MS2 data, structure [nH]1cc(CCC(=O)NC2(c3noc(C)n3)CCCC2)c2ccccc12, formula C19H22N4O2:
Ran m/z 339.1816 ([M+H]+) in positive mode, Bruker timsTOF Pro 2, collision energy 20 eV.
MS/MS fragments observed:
strong (>30%): 130.066 [C9H8N+] 151.087 [C8H11N2O+] 168.114 [C8H14N3O+]
medium (5-30%): 84.081 [C5H10N+] 109.077 [C6H9N2+] 172.077 [C11H10NO+] 339.182 [C19H23N4O2+]
weak (<5%): 189.103 [C11H13N2O+] 255.150 [C16H19N2O+]
CCS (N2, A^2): 174.4
